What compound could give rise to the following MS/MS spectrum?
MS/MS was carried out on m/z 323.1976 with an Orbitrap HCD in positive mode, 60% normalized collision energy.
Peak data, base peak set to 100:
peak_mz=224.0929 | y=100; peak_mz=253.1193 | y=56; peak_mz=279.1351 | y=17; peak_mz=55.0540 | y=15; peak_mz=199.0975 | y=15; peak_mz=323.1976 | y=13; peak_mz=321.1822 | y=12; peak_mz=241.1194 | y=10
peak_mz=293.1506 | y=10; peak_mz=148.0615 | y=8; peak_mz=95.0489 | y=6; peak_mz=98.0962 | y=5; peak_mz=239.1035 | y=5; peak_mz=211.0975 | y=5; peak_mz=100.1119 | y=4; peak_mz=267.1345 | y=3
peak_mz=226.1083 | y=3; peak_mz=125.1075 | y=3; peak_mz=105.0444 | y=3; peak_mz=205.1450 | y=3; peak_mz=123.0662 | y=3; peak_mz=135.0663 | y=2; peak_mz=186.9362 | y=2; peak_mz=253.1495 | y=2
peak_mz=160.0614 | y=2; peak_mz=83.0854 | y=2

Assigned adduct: [M+H]+. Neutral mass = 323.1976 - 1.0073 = 322.1903 Da.
12 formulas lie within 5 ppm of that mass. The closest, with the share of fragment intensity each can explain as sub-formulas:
C14H27FN2O5 -0.2 ppm, 90%
C10H23F5N6 -0.3 ppm, 75%
C18H22N6 -0.8 ppm, 97%
C10H26N8O2S +1.2 ppm, 92%
C15H31FN2S2 -2.9 ppm, 89%
C18H22N6 was retained as the molecular formula: -0.8 ppm, RDBE 11, best fragment agreement.
Product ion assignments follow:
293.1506 C16H17N6+, loss of C2H6
279.1351 C15H15N6+, loss of C3H8
253.1193 C13H13N6+, loss of C5H10
241.1194 C12H13N6+, loss of C6H10
224.0929 C12H10N5+, loss of C6H13N
199.0975 C11H11N4+, loss of C7H12N2
148.0615 C6H6N5+, loss of C12H17N
98.0962 C6H12N+, loss of C12H11N5
55.0540 C4H7+, loss of C14H16N6
Pretty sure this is CC1CCN(c2nc(Nc3ccccc3)c3cnn(C)c3n2)CC1 - formula checks out as C18H22N6.
